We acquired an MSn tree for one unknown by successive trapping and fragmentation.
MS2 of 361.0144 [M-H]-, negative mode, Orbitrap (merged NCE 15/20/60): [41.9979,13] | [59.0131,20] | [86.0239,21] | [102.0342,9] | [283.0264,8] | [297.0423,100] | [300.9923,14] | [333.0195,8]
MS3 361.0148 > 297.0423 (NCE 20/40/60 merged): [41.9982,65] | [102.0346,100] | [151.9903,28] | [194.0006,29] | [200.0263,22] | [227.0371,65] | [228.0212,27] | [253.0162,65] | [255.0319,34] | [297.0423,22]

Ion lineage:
C17H11Cl2N2O3- -(CHClO)-> C16H10ClN2O2-
formula	C17H12Cl2N2O3
class	Organoheterocyclic compounds > Benzodiazepines > 1,4-benzodiazepines
smiles	CC(=O)OC1N=C(c2ccccc2Cl)c2cc(Cl)ccc2NC1=O
name	Lorazepam acetate
